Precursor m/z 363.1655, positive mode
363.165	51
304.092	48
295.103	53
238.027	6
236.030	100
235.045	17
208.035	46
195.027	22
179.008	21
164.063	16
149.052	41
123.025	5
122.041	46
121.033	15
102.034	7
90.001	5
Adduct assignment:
[M+H]+
Which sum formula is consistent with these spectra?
C18H23FN4OS
Main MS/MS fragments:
304.092 C15H15FN3OS+; 295.103 C13H16FN4OS+; 236.030 C10H7FN3OS+
Any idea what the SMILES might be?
CC(C)NC(=O)CSc1nnc(-c2ccccc2F)n1C1CCCC1
Identify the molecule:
2-{[4-cyclopentyl-5-(2-fluorophenyl)-4H-1,2,4-triazol-3-yl]sulfanyl}-N-(propan-2-yl)acetamide
Which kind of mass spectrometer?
Bruker timsTOF Pro 2
Which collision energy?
20/40/60 eV combined
CCS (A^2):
189.0
